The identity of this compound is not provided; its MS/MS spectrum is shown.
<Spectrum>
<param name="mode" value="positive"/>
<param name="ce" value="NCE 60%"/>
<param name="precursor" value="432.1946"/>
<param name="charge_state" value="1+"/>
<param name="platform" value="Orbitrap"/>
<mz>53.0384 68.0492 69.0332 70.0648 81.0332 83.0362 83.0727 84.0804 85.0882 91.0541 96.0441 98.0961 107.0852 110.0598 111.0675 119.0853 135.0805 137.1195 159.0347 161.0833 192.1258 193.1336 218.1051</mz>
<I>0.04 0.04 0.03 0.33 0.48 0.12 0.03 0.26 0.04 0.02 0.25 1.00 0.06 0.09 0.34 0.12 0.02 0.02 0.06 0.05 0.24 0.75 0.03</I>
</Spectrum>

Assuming [M+H]+, subtracting the adduct gives 432.1946 - 1.0073 = 431.1873 Da for the neutral.
Mass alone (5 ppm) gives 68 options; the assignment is C22H29N3O4S, error -1.3 ppm, RDBE 10.
Explaining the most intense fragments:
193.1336 C11H17N2O+, loss of C11H13NO3S
192.1258 C11H16N2O+, loss of C11H14NO3S
111.0675 C6H9NO+, loss of C16H21N2O3S
98.0961 C6H12N+, loss of C16H18N2O4S
96.0441 C5H6NO+, loss of C17H24N2O3S
84.0804 C5H10N+, loss of C17H20N2O4S; tetrahydropyridinium (piperidine type)
83.0362 C4H5NO+, loss of C18H25N2O3S
81.0332 C5H5O+, loss of C17H25N3O3S
70.0648 C4H8N+, loss of C18H22N2O4S
Parts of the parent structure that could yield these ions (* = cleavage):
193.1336 *Oc1cc(CN2CCCCC2)ccn1
192.1258 *Oc1cc(CN2CCCCC2)ccn1
111.0675 *CC=CCNC(=O)C*
98.0961 *CN1CCCCC1
Class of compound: Organooxygen compounds / Ethers
The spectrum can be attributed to lafutidine, C22H29N3O4S, O=C(C[S+]([O-])Cc1ccco1)NCC=CCOc1cc(CN2CCCCC2)ccn1.
